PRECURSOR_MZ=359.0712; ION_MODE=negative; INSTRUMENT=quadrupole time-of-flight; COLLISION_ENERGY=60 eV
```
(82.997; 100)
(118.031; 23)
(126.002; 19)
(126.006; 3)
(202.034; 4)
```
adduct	[M-H]-
candidate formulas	C17H16N2O5S (+1.3 ppm), C14H18Cl2N4O3 (+8.0 ppm), C14H17F5O3S (-9.4 ppm); 137 CHNOPSFCl formulas within 10 ppm
formula	C17H16N2O5S
rdbe	11
smiles	O=C(Nc1cccc(C(=O)N2CCOCC2C(=O)O)c1)c1cccs1
